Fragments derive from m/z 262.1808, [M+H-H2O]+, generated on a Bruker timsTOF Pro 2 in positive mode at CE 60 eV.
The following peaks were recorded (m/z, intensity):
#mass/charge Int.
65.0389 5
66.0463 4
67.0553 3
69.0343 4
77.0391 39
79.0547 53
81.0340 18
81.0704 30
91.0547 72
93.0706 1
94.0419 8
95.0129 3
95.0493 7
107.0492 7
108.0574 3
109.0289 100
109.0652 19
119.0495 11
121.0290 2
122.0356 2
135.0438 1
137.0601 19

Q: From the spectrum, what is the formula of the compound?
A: C16H25NO3
Q: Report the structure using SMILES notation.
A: CC(C)c1ccoc1C(=O)NCC1(O)CCCC1(C)C
